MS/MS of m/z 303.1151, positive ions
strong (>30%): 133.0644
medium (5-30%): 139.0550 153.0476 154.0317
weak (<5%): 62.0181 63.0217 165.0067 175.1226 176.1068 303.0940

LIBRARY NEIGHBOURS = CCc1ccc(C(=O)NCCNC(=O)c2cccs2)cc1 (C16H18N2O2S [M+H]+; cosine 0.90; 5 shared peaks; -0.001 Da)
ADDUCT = [M+H]+
NEUTRAL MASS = 302.1089
FORMULA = C16H18N2O2S
FRAGMENTS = 176.1068 C11H14NO+; 175.1226 C11H15N2+; 154.0317 C7H8NOS+; 153.0476 C7H9N2S+; 133.0644 C9H9O+
GROUPS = amide, benzene ring, thiophene
SMILES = Cc1ccc(C(=O)NCCNC(=O)c2cccs2)cc1C
INSTRUMENT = Orbitrap ID-X
COLLISION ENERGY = NCE 30%
